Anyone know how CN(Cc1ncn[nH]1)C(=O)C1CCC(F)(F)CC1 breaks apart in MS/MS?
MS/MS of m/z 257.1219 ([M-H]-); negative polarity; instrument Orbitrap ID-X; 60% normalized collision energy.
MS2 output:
41.0143(9)
41.9983(11) = CNO-
58.0297(18) = C2H4NO-
68.0253(52) = C2H2N3-
81.0332(22) = C3H3N3-
111.0678(100) = C4H7N4-
134.0614(36) = C8H8NO-
136.0771(27) = C8H10NO-
156.0833(16) = C8H11FNO-
